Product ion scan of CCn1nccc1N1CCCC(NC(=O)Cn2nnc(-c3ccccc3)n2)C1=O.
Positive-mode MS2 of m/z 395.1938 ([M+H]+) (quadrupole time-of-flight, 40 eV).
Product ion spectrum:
Big peaks (30-100%) | 136.0875, 164.1187
Mid-size peaks (5-30%) | 96.0563, 104.0498, 105.0339, 124.0876, 131.0609, 150.1034, 164.0822, 179.0938, 191.0931, 192.1136, 193.1205, 207.0883, 207.1247, 214.0978, 219.1248, 235.1203
Small peaks (0-5%) | 122.0715, 179.1289
Collision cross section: 196.2
